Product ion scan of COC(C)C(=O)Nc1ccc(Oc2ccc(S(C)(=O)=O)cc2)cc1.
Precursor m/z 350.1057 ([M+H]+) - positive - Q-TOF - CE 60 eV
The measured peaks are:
| m/z | rel. int. | ion |
|---|---|---|
| 91.0546 | 15 |  |
| 92.0620 | 7 |  |
| 93.0582 | 4 | C6H7N+ |
| 104.0498 | 20 | C7H6N+ |
| 108.0443 | 9 | C6H6NO+ |
| 118.0657 | 99 | C8H8N+ |
| 119.0734 | 100 | C8H9N+ |
| 132.0451 | 19 | C8H6NO+ |
| 135.0669 | 4 |  |
| 147.0681 | 7 | C9H9NO+ |
| 185.0833 | 6 |  |
| 211.0998 | 31 |  |
